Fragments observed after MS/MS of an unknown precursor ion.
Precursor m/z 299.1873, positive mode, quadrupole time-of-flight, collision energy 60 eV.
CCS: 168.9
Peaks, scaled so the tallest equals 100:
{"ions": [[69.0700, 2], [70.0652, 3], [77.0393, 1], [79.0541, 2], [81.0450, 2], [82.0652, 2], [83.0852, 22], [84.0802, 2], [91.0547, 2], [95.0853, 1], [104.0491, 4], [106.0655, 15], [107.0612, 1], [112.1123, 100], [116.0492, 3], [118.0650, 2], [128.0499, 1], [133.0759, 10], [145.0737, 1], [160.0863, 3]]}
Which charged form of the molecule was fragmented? [M+H]+. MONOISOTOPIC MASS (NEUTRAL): 298.1794. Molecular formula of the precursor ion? C17H23N4O+. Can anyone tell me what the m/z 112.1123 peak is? C7H14N+. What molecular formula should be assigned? C17H22N4O. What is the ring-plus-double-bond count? 9. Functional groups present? amide; tertiary amine; benzene ring; pyrrolidine; pyrazole. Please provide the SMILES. CC1CCC(C)N1CC(=O)Nc1c[nH]nc1-c1ccccc1.
